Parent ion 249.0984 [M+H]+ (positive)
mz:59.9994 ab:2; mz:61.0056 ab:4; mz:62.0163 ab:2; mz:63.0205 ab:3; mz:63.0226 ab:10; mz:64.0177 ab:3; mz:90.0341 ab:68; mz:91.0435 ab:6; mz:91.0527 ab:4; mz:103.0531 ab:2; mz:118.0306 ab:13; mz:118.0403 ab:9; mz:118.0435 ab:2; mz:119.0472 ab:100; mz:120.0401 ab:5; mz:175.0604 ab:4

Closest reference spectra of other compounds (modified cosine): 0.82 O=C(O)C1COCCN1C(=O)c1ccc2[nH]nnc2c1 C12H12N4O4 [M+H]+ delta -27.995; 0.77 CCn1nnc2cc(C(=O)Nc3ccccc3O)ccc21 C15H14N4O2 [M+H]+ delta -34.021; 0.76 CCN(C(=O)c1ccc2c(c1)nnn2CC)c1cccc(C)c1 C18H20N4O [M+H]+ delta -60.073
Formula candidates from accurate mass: C11H12N4O3 (+0.7 ppm), C8H16ClF3N2O (+3.2 ppm), C6H12F4N4O2 (+6.0 ppm); 14 CHNOPSFCl formulas within 10 ppm
Formula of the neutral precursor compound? C11H12N4O3
Fragmentation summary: 175.0604 C8H7N4O+; 118.0403 C6H4N3+; 64.0177 C4H2N+
What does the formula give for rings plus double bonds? 8
Structure, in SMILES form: CC(CNC(=O)c1ccc2[nH]nnc2c1)C(=O)O
Name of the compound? 3-[(1H-1,2,3-benzotriazol-5-yl)formamido]-2-methylpropanoic acid
Instrument: Bruker timsTOF Pro 2
CE: 60 eV
Collision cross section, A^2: 157.6
